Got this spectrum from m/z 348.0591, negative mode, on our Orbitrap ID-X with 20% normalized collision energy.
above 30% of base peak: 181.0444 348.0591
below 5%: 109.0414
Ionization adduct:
[M-H]-
Composition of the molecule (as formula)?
C16H16ClN3O2S
Which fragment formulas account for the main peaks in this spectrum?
181.0444 C8H9N2OS-
Contained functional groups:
amide; benzene ring; thiazole; aryl chloride
Candidate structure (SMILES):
s1cc(CC(=O)NCc2ccc(Cl)cc2)nc1NC(=O)C1CC1
